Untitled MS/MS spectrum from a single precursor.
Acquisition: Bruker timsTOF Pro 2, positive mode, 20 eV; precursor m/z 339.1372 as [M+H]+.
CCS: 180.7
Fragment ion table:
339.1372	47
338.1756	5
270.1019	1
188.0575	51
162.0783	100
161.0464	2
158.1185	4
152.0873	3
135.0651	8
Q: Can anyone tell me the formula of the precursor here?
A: C17H16FN6O+
Q: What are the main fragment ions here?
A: 188.0575 C8H6N5O+
Q: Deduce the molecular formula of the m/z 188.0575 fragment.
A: C8H6N5O+
Q: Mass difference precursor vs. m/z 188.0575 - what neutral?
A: C9H10FN
Q: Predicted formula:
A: C17H15FN6O
Q: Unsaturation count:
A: 13
Q: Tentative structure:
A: O=C(Nc1cccnc1-n1cncn1)NC1CC1c1ccc(F)cc1
Q: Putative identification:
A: 3-[(1R,2S)-2-(4-fluorophenyl)cyclopropyl]-1-[2-(1H-1,2,4-triazol-1-yl)pyridin-3-yl]urea
